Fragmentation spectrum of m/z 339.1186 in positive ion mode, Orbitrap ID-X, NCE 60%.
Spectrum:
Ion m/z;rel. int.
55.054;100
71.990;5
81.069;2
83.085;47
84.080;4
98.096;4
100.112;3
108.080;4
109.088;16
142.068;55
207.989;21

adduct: [M+H]+
neutral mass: 338.1123
diagnostic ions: 84.080 = tetrahydropyridinium (piperidine type)
formula: C16H22N2O2S2
rdbe: 7
smiles: COC(=O)c1c(NC(=S)N2CCCC(C)C2)sc2c1CCC2
